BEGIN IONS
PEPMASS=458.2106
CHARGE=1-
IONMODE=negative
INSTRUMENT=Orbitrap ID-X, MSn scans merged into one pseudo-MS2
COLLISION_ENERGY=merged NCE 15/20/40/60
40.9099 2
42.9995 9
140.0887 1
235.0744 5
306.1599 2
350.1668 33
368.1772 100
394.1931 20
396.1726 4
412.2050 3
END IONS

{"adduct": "[M+HCOO]-", "neutral_mass": "413.2122", "formula": "C21H28BN3O5", "fragments": "396.1726 C20H23BN3O5-, 394.1931 C21H25BN3O4-, 368.1772 C19H23BN3O4-, 350.1668 C19H21BN3O3-, 42.9995 BO2-", "class": "Carboxylic acids and derivatives / Amino acids, peptides, and analogues", "smiles": "c1ccccc1-c1cccc(C(=O)NC(C(=O)NC(CC(C)C)B(O)O)C(C)O)n1", "name": "Delanzomib"}
